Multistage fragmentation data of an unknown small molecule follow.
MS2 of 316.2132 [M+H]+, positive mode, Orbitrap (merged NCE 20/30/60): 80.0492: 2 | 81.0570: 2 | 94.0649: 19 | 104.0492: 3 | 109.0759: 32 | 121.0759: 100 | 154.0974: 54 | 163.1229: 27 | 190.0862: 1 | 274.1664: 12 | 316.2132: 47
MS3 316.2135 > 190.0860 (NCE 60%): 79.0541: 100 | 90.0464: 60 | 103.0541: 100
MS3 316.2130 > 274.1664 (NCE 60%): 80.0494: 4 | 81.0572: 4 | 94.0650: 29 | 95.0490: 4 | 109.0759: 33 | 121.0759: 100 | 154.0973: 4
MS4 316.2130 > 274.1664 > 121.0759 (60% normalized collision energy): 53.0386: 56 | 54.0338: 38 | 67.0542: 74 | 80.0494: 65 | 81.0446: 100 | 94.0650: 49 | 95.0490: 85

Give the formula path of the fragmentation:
C17H26N5O+ -(C3H6)-> C14H20N5O+ -(C7H11N3O)-> C7H9N2+
Q: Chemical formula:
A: C17H25N5O
Q: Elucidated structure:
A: Cc1n[nH]c(C)c1CC(=O)NC1CCCc2cnn(C(C)C)c21
